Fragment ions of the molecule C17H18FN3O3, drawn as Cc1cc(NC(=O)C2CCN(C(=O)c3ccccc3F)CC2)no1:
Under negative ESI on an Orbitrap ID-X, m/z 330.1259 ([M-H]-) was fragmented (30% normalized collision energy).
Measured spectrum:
41.9981 2
96.0324 12
97.0403 100
274.0994 4
330.1254 13
